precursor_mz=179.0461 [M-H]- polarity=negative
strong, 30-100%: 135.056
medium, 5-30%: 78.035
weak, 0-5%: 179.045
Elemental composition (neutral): C8H8N2O3
Top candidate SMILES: CNC(=O)c1cccc(C(=O)O)n1
Which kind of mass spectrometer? Orbitrap ID-X
Which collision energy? NCE 20
